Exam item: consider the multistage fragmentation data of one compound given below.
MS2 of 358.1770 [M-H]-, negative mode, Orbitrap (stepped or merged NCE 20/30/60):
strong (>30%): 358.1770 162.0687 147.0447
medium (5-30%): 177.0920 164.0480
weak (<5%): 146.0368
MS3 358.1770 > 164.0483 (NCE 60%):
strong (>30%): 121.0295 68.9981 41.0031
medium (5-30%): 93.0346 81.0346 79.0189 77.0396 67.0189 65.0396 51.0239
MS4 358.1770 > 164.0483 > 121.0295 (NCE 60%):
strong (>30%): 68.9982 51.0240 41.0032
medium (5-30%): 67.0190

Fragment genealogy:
C19H24N3O4- -(C10H16N3O)-> C9H8O3- -(C2H3O)-> C7H5O2-
{"formula": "C19H25N3O4", "name": "2-{2-[(1,3-dimethyl-1H-pyrazol-4-yl)methyl]-6,7-dimethoxy-1,2,3,4-tetrahydroisoquinolin-1-yl}acetic acid", "smiles": "COc1cc2c(cc1OC)C(CC(=O)O)N(Cc1cn(C)nc1C)CC2"}
